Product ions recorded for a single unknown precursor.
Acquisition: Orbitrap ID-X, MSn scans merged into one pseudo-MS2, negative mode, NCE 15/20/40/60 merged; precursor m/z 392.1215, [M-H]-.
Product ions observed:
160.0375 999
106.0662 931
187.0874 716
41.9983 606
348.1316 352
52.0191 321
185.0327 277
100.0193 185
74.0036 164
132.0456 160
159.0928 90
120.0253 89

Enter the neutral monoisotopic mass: 393.1300
Annotate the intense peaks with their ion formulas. 348.1316 C18H17F3N3O-; 187.0874 C11H11N2O-; 160.0375 C7H5F3N-; 106.0662 C7H8N-; 41.9983 CNO-
Which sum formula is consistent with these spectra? C19H18F3N3O3
Degree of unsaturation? 11
Which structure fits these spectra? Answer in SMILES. Cc1ccc(N2CC(CNC(=O)Nc3ccccc3C(F)(F)F)OC2=O)cc1
